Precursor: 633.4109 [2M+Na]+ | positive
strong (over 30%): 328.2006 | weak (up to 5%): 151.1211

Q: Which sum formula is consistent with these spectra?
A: C17H27N3O2
Q: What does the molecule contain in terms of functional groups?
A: methoxy; tertiary amine; urea; benzene ring; pyrrolidine
Q: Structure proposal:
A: COc1ccc(CNC(=O)N2CCC(CN(C)C)C2)cc1C
Q: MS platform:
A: Bruker timsTOF Pro 2
Q: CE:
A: 20/40/60 eV combined
Q: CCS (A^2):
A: 253.9
